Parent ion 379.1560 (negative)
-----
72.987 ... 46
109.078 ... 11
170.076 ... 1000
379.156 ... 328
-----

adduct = [M-H]-
formula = C16H24N6O3S
fragments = 170.076 C7H12N3S-
smiles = Cc1noc(C2(NC(=O)Nc3nnc(CCC(C)C)s3)CCOCC2)n1
instrument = Bruker timsTOF Pro 2
collision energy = 20/40/60 eV combined
ccs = 200.6
